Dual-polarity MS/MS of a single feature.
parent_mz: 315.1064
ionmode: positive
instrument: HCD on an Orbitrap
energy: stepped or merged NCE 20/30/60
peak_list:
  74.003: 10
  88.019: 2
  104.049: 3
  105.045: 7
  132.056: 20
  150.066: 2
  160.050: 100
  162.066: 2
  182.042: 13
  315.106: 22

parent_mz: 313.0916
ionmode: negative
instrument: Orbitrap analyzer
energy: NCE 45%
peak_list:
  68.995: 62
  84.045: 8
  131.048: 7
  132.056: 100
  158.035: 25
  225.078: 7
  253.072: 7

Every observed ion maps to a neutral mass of 314.0991 from 315.1064 as [M+H]+; 314.0989 from 313.0916 as [M-H]-.
Determine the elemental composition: C13H13F3N4O2. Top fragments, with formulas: from the [M+H]+ precursor, 182.042 C6H7F3NO2+, 160.050 C8H6N3O+, 132.056 C7H6N3+. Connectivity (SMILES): Nc1ccn2ncc(C(=O)N3CCOC(C(F)(F)F)C3)c2c1.
